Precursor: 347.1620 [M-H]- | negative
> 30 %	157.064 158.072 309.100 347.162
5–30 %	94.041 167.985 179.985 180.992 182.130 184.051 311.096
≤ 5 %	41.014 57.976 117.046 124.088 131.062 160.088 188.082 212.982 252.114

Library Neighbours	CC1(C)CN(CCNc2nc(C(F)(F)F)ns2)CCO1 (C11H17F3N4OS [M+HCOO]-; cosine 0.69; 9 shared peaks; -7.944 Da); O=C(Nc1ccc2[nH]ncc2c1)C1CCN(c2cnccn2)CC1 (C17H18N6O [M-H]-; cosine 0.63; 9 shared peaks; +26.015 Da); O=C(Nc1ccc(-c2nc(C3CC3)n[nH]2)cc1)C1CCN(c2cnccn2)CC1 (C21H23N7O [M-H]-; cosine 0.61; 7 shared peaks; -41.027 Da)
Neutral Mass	348.1699
Candidate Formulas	C19H20N6O (-1.7 ppm), C15H28ClF3O3 (+3.9 ppm), C14H28F3O4P (+4.4 ppm); 27 CHNOPSFCl formulas within 5 ppm
Formula	C19H20N6O
Precursor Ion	C19H19N6O-
Fragments	184.051 C10H6N3O-; 158.072 C9H8N3-; 157.064 C9H7N3-; 94.041 C4H4N3-
Smiles	O=C(Nc1ccc(-c2cnc[nH]2)cc1)C1CCN(c2cnccn2)CC1
Instrument	Orbitrap ID-X
Collision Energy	stepped or merged NCE 20/45/60
